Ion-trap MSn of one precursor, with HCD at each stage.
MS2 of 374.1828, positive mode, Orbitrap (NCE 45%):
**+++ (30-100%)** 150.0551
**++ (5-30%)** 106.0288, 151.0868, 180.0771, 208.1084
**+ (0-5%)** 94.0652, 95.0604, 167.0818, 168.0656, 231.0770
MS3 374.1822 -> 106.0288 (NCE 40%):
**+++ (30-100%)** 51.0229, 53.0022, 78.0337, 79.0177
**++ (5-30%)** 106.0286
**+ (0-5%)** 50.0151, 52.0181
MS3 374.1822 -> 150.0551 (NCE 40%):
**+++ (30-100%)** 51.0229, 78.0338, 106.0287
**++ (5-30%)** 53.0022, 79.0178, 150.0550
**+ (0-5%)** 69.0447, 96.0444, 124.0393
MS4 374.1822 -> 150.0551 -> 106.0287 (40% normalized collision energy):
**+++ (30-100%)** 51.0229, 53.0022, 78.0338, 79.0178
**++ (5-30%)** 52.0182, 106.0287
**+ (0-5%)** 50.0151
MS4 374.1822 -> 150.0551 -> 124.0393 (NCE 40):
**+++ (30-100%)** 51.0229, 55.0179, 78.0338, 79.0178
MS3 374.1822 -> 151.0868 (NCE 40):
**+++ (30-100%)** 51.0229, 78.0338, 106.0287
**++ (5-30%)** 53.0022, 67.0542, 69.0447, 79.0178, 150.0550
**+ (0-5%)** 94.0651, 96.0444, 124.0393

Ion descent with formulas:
C18H24N5O4+ -(C12H20N4O3)-> C6H4NO+
C18H24N5O4+ -(C10H16N4O2)-> C8H8NO2+ -(C2H4O)-> C6H4NO+
C18H24N5O4+ -(C10H16N4O2)-> C8H8NO2+ -(C2H2)-> C6H6NO2+
C18H24N5O4+ -(C10H13N3O3)-> C8H11N2O+
ADDUCT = [M+H]+
FORMULA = C18H23N5O4
SMILES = Cn1c(N2CCC(NCc3cc4c(cn3)OCCO4)C2)cc(=O)n(C)c1=O
